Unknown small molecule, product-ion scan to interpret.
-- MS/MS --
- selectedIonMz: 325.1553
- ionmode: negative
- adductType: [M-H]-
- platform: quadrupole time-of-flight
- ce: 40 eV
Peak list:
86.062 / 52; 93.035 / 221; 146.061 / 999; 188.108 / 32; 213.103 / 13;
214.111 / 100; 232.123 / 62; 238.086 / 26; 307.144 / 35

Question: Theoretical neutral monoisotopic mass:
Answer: 326.1630
Question: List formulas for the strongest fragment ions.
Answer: 307.144 C19H19N2O2-; 232.123 C13H16N2O2-; 214.111 C13H14N2O-; 188.108 C12H14NO-; 146.061 C9H8NO-; 93.035 C6H5O-; 86.062 C4H8NO-
Question: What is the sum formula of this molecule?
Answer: C19H22N2O3
Question: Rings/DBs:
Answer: 10
Question: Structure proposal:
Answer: CC(C)(CNC(=O)c1ccc(COc2ccccc2)cc1)C(N)=O
